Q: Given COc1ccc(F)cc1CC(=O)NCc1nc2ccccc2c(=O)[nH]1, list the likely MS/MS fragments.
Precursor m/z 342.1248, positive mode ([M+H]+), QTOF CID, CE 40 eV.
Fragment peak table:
mz=139.056 int=1.00 / mz=176.082 int=0.81 / mz=147.056 int=0.63
mz=109.045 int=0.57 / mz=159.056 int=0.37 / mz=111.061 int=0.16
mz=129.045 int=0.11 / mz=132.045 int=0.10
CCS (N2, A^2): 178.7
